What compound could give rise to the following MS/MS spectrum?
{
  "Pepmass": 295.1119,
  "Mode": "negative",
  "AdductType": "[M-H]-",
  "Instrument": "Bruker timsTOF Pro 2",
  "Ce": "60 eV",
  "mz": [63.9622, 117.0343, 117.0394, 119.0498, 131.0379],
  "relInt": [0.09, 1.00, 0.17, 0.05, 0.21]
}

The [M-H]- assignment implies a neutral mass of 295.1119 + 1.0073 = 296.1192 Da.
Candidates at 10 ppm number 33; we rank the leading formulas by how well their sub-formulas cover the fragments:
C14H20N2O3S -1.0 ppm, 100%
C8H21N6O2PS +2.5 ppm, 100%
C12H14F2N6O -1.8 ppm, 94%
Equal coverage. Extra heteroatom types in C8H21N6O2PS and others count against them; C14H20N2O3S stands (-1.0 ppm, RDBE 6).
Consistent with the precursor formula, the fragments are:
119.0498 C8H7O-, loss of C6H12N2O2S
117.0343 C8H5O-, loss of C6H14N2O2S
63.9622 O2S-, loss of C14H19N2O
Fragment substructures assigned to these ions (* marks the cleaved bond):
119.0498 *c1cc2ccccc2o1
117.0343 *c1cc2ccccc2o1
Conclusion: N-(1-aminohexan-2-yl)-1-benzofuran-2-sulfonamide, C14H20N2O3S, c1c(S(=O)(=O)NC(CN)CCCC)oc2ccccc12.
Isomers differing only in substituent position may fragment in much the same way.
